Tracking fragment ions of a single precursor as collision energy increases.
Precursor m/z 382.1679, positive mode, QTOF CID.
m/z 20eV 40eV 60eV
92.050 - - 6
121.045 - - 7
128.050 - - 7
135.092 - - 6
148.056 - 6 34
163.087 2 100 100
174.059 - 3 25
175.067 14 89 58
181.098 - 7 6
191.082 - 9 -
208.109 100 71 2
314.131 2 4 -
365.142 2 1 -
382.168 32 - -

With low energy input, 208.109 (C10H14N3O2+) is the prominent product ion; with high energy input, 163.087 (C9H11N2O+) is.
{"adduct": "[M+H]+", "formula": "C20H20FN5O2", "smiles": "O=C(NC(c1ccc(F)cc1)c1ncc[nH]1)c1cc(N2CCOCC2)ccn1"}
